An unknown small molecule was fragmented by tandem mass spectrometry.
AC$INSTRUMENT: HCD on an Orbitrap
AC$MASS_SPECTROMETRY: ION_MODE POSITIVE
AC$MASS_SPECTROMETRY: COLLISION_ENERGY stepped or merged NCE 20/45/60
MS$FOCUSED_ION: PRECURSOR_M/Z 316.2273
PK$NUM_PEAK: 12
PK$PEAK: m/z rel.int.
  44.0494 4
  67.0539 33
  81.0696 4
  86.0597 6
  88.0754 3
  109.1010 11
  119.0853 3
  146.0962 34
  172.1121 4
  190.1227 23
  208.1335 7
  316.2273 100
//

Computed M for [M+H]+: 316.2273 - 1.0073 = 315.2200
A 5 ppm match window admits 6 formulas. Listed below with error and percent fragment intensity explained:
C20H29NO2 +0.6 ppm, 100%
C13H29N7S -1.6 ppm, 47%
C17H30FNO3 -3.0 ppm, 46%
C15H30ClN5 +3.3 ppm, 56%
m/z 86.0597 unexplained by C15H30ClN5; explained by C20H29NO2 as C4H8NO+.
The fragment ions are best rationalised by C20H29NO2 (delta +0.6 ppm, RDBE 7).
Consistent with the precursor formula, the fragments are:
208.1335 C12H18NO2+, loss of C8H12
190.1227 C12H16NO+, loss of C8H14O
172.1121 C12H14N+, loss of C8H16O2
146.0962 C10H12N+, loss of C10H18O2
109.1010 C8H13+, loss of C12H17NO2
86.0597 C4H8NO+, loss of C16H22O
67.0539 C5H7+, loss of C15H23NO2
Which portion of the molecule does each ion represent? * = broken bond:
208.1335 *OCC(O)CN1CCc2ccccc2C1
190.1227 *CC(O)CN1CCc2ccccc2C1
172.1121 *CC(*)CN1CCc2ccccc2C1
146.0962 *CN1CCc2ccccc2C1
Chemical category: Organoheterocyclic compounds > Tetrahydroisoquinolines
The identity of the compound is OC(COCC1CC2CCC1C2)CN1CCc2ccccc2C1, formula C20H29NO2.
